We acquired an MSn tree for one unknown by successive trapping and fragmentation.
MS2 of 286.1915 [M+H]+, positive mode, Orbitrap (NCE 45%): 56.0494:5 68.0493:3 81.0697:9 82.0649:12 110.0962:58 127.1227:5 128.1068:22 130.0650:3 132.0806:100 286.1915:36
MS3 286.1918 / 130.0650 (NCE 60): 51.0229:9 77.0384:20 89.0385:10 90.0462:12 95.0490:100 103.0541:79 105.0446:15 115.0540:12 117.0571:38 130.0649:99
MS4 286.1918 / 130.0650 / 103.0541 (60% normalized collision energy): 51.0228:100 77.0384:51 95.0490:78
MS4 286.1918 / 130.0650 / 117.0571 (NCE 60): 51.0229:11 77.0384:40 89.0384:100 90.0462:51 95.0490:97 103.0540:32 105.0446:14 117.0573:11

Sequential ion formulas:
C17H24N3O+, minus C8H16N2O gives C9H8N+, minus CHN gives C8H7+
C17H24N3O+, minus C8H16N2O gives C9H8N+, minus CH gives C8H7N+
Question: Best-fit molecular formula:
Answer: C17H23N3O
Question: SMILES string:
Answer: O=C(NC1CN2CCC1CC2)C1CCNc2ccccc21
